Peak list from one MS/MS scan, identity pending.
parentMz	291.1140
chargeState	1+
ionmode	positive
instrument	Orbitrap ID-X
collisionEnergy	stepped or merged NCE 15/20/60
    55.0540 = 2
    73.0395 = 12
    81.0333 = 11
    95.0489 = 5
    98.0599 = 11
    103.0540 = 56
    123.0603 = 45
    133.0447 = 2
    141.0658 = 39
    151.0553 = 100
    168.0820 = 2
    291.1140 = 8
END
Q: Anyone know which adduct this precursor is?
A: [M+H]+
Q: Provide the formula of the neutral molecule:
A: C15H15FN2O3
Q: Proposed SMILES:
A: O=C(NCc1ccoc1)NC1CCOc2ccc(F)cc21
